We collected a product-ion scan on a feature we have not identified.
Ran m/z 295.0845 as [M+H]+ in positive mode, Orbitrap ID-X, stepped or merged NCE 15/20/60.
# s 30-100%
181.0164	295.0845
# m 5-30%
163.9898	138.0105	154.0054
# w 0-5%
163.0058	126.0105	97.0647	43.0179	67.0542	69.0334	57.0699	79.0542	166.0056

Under [M+H]+, neutral M equals 295.0845 - 1.0073 = 294.0772 Da.
Accurate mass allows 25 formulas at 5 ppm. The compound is C14H15ClN2O3 (+0.4 ppm, 8 rings plus double bonds).
Main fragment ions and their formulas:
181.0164 C8H6ClN2O+, loss of C6H10O2
163.9898 C8H3ClNO+, loss of C6H13NO2
163.0058 C8H4ClN2+, loss of C6H12O3
Bond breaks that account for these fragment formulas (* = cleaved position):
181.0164 *n1cnc2cc(Cl)ccc2c1=O
Compound: O=c1c2ccc(Cl)cc2ncn1CC1(O)CCCOC1; Formula: C14H15ClN2O3
